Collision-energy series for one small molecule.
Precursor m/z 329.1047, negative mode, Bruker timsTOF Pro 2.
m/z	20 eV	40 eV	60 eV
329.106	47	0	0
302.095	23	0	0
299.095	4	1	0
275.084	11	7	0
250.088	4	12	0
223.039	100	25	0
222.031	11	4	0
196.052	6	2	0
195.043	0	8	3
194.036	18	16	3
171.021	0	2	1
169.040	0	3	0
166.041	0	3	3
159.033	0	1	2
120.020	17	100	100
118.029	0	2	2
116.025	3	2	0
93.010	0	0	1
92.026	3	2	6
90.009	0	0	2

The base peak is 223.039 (C12H5N3O2-) when the collision energy is low and 120.020 (C5H2N3O-) when it is high.
ADDUCT: [M-H]-
FRAGMENTS: 302.095 C18H12N3O2-; 275.084 C17H11N2O2-; 223.039 C12H5N3O2-; 222.031 C12H4N3O2-; 194.036 C11H4N3O-; 120.020 C5H2N3O-
FORMULA: C19H14N4O2
SMILES: C(=O)(Nc1ccc(C)cc1)c1cccc(Oc2cnc(C#N)cn2)c1
